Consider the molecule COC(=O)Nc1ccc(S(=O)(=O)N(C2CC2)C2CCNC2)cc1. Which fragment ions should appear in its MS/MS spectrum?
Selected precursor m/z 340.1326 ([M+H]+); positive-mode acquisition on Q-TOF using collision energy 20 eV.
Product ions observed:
340.133   100 (C15H22N3O4S+);
214.017   24 (C8H8NO4S+);
125.108   21 (C7H13N2+);
127.123   9 (C7H15N2+);
70.066   8 (C4H8N+);
198.022   8 (C8H8NO3S+);
143.118   8;
68.050   6 (C4H6N+)
Ion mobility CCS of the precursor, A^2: 182.3
